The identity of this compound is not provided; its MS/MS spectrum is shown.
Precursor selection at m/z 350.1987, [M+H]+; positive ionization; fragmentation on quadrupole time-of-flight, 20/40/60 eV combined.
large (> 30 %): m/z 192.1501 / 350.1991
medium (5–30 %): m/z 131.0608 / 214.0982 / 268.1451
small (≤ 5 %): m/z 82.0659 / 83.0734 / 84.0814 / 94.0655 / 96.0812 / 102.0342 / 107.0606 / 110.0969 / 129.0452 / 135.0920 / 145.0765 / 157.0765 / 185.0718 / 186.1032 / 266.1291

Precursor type [M+H]+; M(neutral) = 350.1987 - 1.0073 = 349.1914 Da.
Filtering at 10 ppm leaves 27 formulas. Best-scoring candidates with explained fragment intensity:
C17H24FN5O2 +0.1 ppm, 88%
C18H28N3O2P -1.4 ppm, 88%
C19H28ClN3O -1.9 ppm, 74%
C20H23N5O +3.3 ppm, 98%
C17H27N5OS -6.3 ppm, 88%
C20H23N5O accounts for the largest share of fragment intensity and is selected (+3.3 ppm, RDBE 12).
Interpreting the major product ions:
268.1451 C16H18N3O+, loss of C4H6N2
214.0982 C12H12N3O+, loss of C8H12N2
192.1501 C11H18N3+, loss of C9H6N2O
186.1032 C11H12N3+, loss of C9H12N2O
145.0765 C9H9N2+, loss of C11H15N3O
135.0920 C8H11N2+, loss of C12H13N3O
131.0608 C8H7N2+, loss of C12H17N3O
110.0969 C7H12N+, loss of C13H12N4O
84.0814 C5H10N+, loss of C15H14N4O; tetrahydropyridinium (piperidine type)
For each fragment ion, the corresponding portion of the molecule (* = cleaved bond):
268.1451 *C1CCN(C2CCN(c3ccc(C#N)cc3)C2=O)CC1
192.1501 *CC(*)N1CCC(c2c[nH]nc2C)CC1
145.0765 *CCN(*)c1ccc(C#N)cc1
131.0608 *CN(*)c1ccc(C#N)cc1
Everything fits Cc1n[nH]cc1C1CCN(C2CCN(c3ccc(C#N)cc3)C2=O)CC1, a C20H23N5O molecule.
